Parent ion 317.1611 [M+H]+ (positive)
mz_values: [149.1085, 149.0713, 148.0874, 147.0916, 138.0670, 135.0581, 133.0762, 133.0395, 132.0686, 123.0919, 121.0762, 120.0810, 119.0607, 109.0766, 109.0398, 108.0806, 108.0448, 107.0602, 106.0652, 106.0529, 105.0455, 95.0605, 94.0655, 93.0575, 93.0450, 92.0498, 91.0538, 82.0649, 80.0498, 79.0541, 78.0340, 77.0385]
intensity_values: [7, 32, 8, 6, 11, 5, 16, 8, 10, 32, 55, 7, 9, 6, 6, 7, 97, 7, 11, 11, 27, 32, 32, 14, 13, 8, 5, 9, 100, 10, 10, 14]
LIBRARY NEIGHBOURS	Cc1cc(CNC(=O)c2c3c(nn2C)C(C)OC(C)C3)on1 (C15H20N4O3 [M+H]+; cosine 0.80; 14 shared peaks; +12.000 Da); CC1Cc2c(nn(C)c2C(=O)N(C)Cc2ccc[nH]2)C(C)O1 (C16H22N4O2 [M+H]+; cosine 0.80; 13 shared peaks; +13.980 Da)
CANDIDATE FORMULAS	C16H20N4O3 (+0.9 ppm), C11H21ClN8O (+3.6 ppm), C14H19F3N4O (+8.6 ppm); 37 CHNOPSFCl formulas within 10 ppm
FORMULA	C16H20N4O3
SMILES	CC1Cc2c(nn(C)c2C(=O)NCc2ccc(O)nc2)C(C)O1
NAME	rac-(5R,7S)-N-[(6-hydroxypyridin-3-yl)methyl]-2,5,7-trimethyl-2H,4H,5H,7H-pyrano[3,4-c]pyrazole-3-carboxamide
INSTRUMENT	Bruker timsTOF Pro 2
COLLISION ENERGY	60 eV
CCS	180.4
